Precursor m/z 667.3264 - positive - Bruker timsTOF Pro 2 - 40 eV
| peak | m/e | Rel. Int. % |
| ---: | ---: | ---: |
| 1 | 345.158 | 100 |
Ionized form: [2M+Na]+
Formula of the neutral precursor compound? C20H22N2O2
Fragment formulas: 345.158 C20H22N2NaO2+
